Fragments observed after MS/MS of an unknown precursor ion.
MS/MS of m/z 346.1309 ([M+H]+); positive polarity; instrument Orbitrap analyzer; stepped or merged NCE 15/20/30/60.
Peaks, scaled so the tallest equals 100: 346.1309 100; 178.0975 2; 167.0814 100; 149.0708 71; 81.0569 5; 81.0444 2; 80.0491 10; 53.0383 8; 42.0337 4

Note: [M+H]+ assumed; M = 346.1309 - 1.0073 = 345.1236 Da.
Accurate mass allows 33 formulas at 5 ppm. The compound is C18H20ClN3O2 (-2.3 ppm, 10 rings plus double bonds).
MS2 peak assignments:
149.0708 C8H9N2O+, loss of C10H12ClNO
81.0569 C5H7N+, loss of C13H14ClN2O2
80.0491 C5H6N+, loss of C13H15ClN2O2
53.0383 C4H5+, loss of C14H16ClN3O2
42.0337 C2H4N+, loss of C16H17ClN2O2
Substructures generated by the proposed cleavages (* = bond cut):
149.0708 *C(=O)c1cc(C2CC2)n(C)n1
The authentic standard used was 3-[3-(2-chlorophenoxy)pyrrolidine-1-carbonyl]-5-cyclopropyl-1-methyl-1H-pyrazole, C18H20ClN3O2, SMILES Cn1nc(C(=O)N2CCC(Oc3ccccc3Cl)C2)cc1C1CC1.
